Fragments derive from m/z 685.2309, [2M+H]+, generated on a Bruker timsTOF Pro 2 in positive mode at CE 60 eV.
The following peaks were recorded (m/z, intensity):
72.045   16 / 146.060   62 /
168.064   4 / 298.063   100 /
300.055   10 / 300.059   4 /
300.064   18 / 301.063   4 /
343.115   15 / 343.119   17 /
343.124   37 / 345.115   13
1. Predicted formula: C19H19ClN2O2
2. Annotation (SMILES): CN(C)C(=O)c1ccc2c(c1)CCN2C(=O)Cc1ccc(Cl)cc1
3. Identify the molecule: 1-[2-(4-chlorophenyl)acetyl]-N,N-dimethyl-2,3-dihydro-1H-indole-5-carboxamide
